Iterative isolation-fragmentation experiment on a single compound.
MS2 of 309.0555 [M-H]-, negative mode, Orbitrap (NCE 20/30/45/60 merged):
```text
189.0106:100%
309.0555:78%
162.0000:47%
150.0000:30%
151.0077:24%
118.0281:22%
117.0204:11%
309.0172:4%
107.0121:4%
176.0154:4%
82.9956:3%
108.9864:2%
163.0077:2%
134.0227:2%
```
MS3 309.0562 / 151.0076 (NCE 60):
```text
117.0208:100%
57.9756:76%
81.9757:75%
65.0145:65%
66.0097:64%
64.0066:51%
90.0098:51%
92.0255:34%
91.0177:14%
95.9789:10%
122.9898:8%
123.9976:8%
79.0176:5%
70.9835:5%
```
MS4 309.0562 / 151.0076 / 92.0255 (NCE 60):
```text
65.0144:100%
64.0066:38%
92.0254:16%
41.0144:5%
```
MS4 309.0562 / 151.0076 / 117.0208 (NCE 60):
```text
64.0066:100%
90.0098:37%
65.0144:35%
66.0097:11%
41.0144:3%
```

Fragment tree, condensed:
C14H9N6OS-, minus C9H6N2O gives C5H3N4S-, minus CHNS gives C4H2N3-
C14H9N6OS-, minus C9H6N2O gives C5H3N4S-, minus H2S gives C5HN4-
FORMULA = C14H10N6OS
SMILES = c1ccc(-c2nnc(CSc3ncnc4nc[nH]c34)o2)cc1
